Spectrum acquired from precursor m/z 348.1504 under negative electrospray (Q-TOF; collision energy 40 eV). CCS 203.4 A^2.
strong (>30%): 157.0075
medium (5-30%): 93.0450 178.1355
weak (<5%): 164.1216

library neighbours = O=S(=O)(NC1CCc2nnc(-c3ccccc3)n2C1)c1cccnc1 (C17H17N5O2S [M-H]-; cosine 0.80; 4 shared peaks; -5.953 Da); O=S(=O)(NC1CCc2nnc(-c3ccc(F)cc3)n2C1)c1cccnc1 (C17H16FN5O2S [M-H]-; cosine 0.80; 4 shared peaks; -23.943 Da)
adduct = [M-H]-
formula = C16H23N5O2S
groups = sulfonamide, pyridine, piperidine
smiles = CC(C)c1nc(CC2CCN(S(=O)(=O)c3cccnc3)CC2)n[nH]1
